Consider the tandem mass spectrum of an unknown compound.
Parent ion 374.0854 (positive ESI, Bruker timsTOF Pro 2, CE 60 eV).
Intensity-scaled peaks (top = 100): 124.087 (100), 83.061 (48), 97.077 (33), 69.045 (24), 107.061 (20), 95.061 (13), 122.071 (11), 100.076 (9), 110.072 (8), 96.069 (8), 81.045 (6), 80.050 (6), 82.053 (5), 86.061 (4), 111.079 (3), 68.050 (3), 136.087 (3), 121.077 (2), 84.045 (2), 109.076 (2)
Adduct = [M+H]+
Formula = C14H19N3O5S2
Smiles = c1(S(=O)(=O)Nc2c(C)nn(CCOC)c2C)cc(C)c(C(=O)O)s1
